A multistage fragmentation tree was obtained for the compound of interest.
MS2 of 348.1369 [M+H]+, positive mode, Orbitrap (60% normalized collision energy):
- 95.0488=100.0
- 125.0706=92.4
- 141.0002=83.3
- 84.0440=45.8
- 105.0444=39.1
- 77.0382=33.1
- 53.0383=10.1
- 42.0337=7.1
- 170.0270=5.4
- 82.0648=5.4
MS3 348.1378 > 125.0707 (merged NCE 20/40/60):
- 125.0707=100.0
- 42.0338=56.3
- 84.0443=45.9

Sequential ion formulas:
C17H22N3O3S+ -(C11H13NO2S)-> C6H9N2O+
1. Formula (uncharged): C17H21N3O3S
2. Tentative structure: Cc1cc(OC2CCN(S(=O)(=O)c3ccccc3)CC2)nc(C)n1
